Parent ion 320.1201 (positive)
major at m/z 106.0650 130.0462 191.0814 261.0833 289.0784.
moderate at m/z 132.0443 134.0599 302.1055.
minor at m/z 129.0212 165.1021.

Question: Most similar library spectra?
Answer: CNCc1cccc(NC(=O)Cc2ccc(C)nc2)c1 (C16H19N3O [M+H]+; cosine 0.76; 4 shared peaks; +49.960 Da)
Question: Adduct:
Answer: [M+H]+
Question: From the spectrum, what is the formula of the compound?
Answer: C16H15F2N3O2
Question: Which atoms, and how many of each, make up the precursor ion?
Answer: C16H16F2N3O2+
Question: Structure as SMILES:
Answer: CNC(=O)Cc1ccc(NC(=O)Nc2c(F)cccc2F)cc1
Question: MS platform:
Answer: Orbitrap ID-X
Question: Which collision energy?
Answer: 30% (normalized)
